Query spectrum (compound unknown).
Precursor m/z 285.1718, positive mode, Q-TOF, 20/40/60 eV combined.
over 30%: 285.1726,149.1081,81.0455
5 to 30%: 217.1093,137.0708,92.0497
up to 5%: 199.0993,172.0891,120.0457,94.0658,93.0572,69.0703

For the [M+H]+ case the neutral comes to 285.1718 - 1.0073 = 284.1645 Da.
We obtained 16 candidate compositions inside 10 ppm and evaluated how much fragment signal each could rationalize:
C13H21FN4O2 -1.2 ppm, 92%
C16H20N4O +2.9 ppm, 93%
C15H25ClN2O -3.6 ppm, 89%
C9H17FN10 +8.3 ppm, 89%
Parsimony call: C16H20N4O (+2.9 ppm, RDBE 9) beats C13H21FN4O2, which covers the fragments equally but needs more heteroatom kinds.
The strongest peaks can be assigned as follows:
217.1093 C11H13N4O+, loss of C5H8
149.1081 C9H13N2+, loss of C7H8N2O
137.0708 C7H9N2O+, loss of C9H12N2
94.0658 C6H8N+, loss of C10H13N3O
93.0572 C6H7N+, loss of C10H14N3O
92.0497 C6H6N+, loss of C10H15N3O
81.0455 C4H5N2+, loss of C12H16N2O
Cleaved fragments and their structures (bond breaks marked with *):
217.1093 *n1ccc(CNC(=O)c2ccnc(C)c2)n1
149.1081 *Cc1ccn(C2CCCC2)n1
137.0708 *NC(=O)c1ccnc(C)c1
94.0658 *c1ccnc(C)c1
Output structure c1(C(=O)NCc2ccn(C3CCCC3)n2)ccnc(C)c1, formula C16H20N4O.
